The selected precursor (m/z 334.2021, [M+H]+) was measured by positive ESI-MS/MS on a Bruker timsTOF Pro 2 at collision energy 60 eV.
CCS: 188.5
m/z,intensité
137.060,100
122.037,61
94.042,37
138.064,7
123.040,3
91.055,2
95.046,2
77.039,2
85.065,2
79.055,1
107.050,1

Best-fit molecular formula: C19H27NO4. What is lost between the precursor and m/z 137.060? C11H19NO2. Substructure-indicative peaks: 91.055 = benzyl/tropylium, 77.039 = phenyl. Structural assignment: COc1cc(CNC(=O)C2CCCCO2)ccc1OC1CCCC1.
